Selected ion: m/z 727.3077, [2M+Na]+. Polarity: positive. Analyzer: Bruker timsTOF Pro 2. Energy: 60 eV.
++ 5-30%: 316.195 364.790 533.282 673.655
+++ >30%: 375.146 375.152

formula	C18H22F2N2O3
